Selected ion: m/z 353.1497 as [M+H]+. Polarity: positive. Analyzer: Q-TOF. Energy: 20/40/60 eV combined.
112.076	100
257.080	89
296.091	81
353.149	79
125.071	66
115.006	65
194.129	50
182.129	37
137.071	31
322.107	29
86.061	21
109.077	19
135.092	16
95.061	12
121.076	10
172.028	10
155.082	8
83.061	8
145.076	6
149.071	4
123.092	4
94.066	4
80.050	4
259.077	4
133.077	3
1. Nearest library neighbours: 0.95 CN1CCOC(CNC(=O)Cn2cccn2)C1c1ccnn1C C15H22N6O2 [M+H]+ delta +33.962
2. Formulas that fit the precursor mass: C15H21ClN6O2 (+2.8 ppm), C14H29N2O2PS2 (+4.6 ppm), C12H24F4N2O3S (-5.5 ppm); 76 CHNOPSFCl formulas within 10 ppm
3. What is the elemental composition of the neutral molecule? C15H21ClN6O2
4. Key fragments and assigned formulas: 296.091 C12H15ClN5O2+; 257.080 C10H14ClN4O2+; 112.076 C6H10NO+
5. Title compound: 2-(4-chloro-1H-pyrazol-1-yl)-N-{[(2S,3S)-4-methyl-3-(1-methyl-1H-pyrazol-5-yl)morpholin-2-yl]methyl}acetamide
6. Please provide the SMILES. CN1CCOC(CNC(=O)Cn2cc(Cl)cn2)C1c1ccnn1C
